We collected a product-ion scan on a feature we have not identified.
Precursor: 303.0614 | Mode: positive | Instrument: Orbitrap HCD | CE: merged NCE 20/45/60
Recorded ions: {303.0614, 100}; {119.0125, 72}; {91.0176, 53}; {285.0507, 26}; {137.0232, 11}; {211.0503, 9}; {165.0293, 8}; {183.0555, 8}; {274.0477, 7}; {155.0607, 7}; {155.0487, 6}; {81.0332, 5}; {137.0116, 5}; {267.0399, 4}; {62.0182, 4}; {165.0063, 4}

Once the [M+H]+ adduct is accounted for, M = 303.0614 - 1.0073 = 302.0541 Da.
Mass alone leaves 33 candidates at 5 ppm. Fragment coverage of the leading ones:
C14H10N2O6 +0.8 ppm, 94%
C12H12F2N2O3S +1.5 ppm, 91%
C9H11ClN6O4 +3.6 ppm, 91%
The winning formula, C14H10N2O6, shows a +0.8 ppm deviation and RDBE 11.
Product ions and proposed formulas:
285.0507 C14H9N2O5+, loss of water (H2O)
211.0503 C12H7N2O2+, loss of C2H4O4
183.0555 C11H7N2O+, loss of C3H4O5
165.0293 C7H5N2O3+, loss of C7H6O3
137.0232 C7H5O3+, loss of C7H6N2O3
119.0125 C7H3O2+, loss of C7H8N2O4
91.0176 C6H3O+, loss of C8H8N2O5
Which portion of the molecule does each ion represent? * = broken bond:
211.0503 *c1cc(N=Nc2ccc(O)c(*)c2)ccc1O
Compound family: Organoheterocyclic compounds > Azobenzenes
Compound: Olsalazine. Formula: C14H10N2O6. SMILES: O=C(O)c1cc(N=Nc2ccc(O)c(C(=O)O)c2)ccc1O.
